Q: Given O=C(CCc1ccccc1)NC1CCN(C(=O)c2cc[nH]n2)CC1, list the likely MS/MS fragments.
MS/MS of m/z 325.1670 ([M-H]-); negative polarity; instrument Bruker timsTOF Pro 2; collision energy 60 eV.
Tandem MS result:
moderate [5 to 30%]	67.031 [C3H3N2-]; 95.026 [C4H3N2O-]; 103.056 [C8H7-]; 105.045 [C6H5N2-]; 108.044 [C6H6NO-]; 110.039; 110.061 [C6H8NO-]; 131.053; 147.083 [C10H11O-]; 148.076 [C9H10NO-]; 174.088; 174.092 [C11H12NO-]; 183.010
intense [over 30%]	110.035 [C4H4N3O-]; 193.109 [C9H13N4O-]
Collision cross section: 176.3
